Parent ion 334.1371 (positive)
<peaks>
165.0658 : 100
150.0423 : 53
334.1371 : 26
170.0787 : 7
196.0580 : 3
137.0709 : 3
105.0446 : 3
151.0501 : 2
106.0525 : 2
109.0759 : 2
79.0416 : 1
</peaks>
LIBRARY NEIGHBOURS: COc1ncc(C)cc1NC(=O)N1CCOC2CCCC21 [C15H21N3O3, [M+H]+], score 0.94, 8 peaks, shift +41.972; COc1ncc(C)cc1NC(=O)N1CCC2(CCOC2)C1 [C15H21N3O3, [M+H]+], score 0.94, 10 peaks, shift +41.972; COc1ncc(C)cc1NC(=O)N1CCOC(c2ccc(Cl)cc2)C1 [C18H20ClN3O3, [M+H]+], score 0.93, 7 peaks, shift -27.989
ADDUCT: [M+H]+
CANDIDATE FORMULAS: C14H18F3N3O3 (-0.6 ppm), C11H19F4N3O4 (-4.0 ppm), C9H22ClF2N7S (-4.7 ppm); 27 CHNOPSFCl formulas within 5 ppm
FORMULA: C14H18F3N3O3
FRAGMENTS: 170.0787 C6H11F3NO+, 165.0658 C8H9N2O2+, 150.0423 C7H6N2O2+
GROUPS: alcohol, methoxy, urea, pyridine, piperidine, trifluoromethyl
SMILES: COc1ncc(C)cc1NC(=O)N1CCC(O)(C(F)(F)F)CC1
NAME: 4-hydroxy-N-(2-methoxy-5-methylpyridin-3-yl)-4-(trifluoromethyl)piperidine-1-carboxamide
INSTRUMENT: Orbitrap ID-X
COLLISION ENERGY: NCE 20/30/60 merged
